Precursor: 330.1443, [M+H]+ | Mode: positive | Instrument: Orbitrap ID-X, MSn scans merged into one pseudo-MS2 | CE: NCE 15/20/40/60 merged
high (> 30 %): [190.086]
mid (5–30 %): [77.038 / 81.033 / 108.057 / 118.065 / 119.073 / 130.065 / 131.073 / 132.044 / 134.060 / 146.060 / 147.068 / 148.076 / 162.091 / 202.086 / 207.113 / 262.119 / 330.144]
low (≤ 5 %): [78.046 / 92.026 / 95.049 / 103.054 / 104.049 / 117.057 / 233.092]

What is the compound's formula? C17H19N3O4
Identify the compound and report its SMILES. COc1cccc(N2CC(NC(=O)NCc3ccco3)CC2=O)c1
